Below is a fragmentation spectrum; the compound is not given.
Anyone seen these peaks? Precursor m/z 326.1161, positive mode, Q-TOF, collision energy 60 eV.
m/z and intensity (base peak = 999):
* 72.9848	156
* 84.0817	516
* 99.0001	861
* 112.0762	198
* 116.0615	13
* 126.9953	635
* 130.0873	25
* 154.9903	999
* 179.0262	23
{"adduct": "[M+H]+", "neutral_mass": "325.1081", "precursor_ion": "C16H21ClNO4+", "fragments": "154.9903 C7H4ClO2+, 126.9953 C6H4ClO+, 112.0762 C6H10NO+, 99.0001 C5H4Cl+, 84.0817 C5H10N+", "diagnostic_ions": "84.0817 = tetrahydropyridinium (piperidine type)", "formula": "C16H20ClNO4", "rdbe": "7", "groups": "carboxylic acid, amide, benzene ring, piperidine, aryl chloride", "smiles": "CC(C)Oc1ccc(Cl)cc1C(=O)N1CCCC(C(=O)O)C1"}
